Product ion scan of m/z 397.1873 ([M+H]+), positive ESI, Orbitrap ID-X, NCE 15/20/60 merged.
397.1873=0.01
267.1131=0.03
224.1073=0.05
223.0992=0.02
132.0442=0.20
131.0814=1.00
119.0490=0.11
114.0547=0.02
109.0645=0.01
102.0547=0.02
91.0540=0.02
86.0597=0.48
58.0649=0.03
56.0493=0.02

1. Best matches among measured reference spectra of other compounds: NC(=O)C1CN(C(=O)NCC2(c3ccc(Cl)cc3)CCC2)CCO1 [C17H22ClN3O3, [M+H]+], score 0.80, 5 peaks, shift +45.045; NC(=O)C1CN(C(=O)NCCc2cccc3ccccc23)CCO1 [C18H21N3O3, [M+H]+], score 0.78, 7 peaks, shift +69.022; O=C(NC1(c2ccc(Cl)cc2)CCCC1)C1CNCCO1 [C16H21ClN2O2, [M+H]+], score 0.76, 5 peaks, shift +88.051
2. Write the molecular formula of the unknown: C21H24N4O4
3. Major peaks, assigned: 224.1073 C15H14NO+, 132.0442 C8H6NO+, 131.0814 C5H11N2O2+, 119.0490 C8H7O+, 86.0597 C4H8NO+
4. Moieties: amide, urea, benzene ring, morpholine
5. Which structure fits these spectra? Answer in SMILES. N(Cc1cccc(NC(=O)c2ccc(C)cc2)c1)C(=O)N1CCOC(C(N)=O)C1
